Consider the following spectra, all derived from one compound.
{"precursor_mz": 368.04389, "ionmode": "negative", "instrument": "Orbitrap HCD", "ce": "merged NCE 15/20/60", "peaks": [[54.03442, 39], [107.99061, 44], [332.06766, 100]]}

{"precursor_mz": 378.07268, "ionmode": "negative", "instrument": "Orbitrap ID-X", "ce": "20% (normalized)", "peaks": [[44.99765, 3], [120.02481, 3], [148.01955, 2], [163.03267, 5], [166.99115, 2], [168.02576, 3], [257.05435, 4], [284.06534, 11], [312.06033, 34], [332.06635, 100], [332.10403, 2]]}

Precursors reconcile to 333.0745 from 368.04389 as [M+Cl]-, 333.0745 from 378.07268 as [M+HCOO]-.
{"formula": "C16H13F2N3OS", "fragments": "from the [M+HCOO]- precursor, 332.06635 C16H12F2N3OS-; 312.06033 C16H11FN3OS-; 284.06534 C15H11FN3S-", "smiles": "Cn1nc(-c2cccs2)cc1C(=O)NCc1ccc(F)cc1F"}
